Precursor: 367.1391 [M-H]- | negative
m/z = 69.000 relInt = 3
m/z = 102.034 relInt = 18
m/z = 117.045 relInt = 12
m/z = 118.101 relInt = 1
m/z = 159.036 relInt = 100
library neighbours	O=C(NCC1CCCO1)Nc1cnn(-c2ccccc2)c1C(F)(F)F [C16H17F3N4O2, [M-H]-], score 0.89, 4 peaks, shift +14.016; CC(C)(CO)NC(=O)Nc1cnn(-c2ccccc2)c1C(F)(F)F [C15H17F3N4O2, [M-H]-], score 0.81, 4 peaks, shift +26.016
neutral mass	368.1460
formula	C17H19F3N4O2
smiles	CC1(C)C(O)CC1NC(=O)Nc1cnn(-c2ccccc2)c1C(F)(F)F
instrument	Bruker timsTOF Pro 2
collision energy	60 eV
ccs	196.5
